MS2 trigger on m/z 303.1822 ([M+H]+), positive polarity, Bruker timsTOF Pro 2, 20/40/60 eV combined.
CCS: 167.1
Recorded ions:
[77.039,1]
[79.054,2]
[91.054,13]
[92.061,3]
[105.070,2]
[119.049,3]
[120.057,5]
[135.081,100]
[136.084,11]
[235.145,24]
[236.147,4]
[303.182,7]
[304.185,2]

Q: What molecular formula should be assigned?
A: C16H22N4O2
Q: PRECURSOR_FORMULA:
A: C16H23N4O2+
Q: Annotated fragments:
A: 235.145 C13H19N2O2+; 135.081 C9H11O+; 91.054 C7H7+
Q: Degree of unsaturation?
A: 8
Q: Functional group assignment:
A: methoxy, urea, benzene ring, imidazole
Q: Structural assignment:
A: COc1ccc(CNC(=O)NCCCn2ccnc2)cc1C
Q: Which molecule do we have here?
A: 3-[3-(1H-imidazol-1-yl)propyl]-1-[(4-methoxy-3-methylphenyl)methyl]urea
